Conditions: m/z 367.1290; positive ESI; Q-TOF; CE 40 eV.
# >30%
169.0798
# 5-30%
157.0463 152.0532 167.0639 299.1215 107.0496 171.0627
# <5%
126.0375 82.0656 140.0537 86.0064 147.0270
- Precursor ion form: [M+H]+
- Neutral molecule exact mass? 366.1214
- Which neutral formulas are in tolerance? C18H20F2N2O2S (+1.0 ppm), C11H17F3N8OS (+5.2 ppm), C11H21F3N2O8 (-8.9 ppm); 118 CHNOPSFCl formulas within 10 ppm
- Which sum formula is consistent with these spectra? C18H20F2N2O2S
- Give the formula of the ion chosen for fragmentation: C18H21F2N2O2S+
- What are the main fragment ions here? 299.1215 C17H19N2OS+, 171.0627 C9H9F2O+, 169.0798 C8H13N2S+, 167.0639 C8H11N2S+, 157.0463 C8H7F2O+, 152.0532 C8H10NS+, 126.0375 C6H8NS+, 107.0496 C7H7O+
- How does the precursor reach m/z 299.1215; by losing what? CH2F2O
- What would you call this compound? 3-[4-(difluoromethoxy)phenyl]-1-[4-(1,3-thiazol-2-yl)piperidin-1-yl]propan-1-one
- Any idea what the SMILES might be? O=C(CCc1ccc(OC(F)F)cc1)N1CCC(c2nccs2)CC1
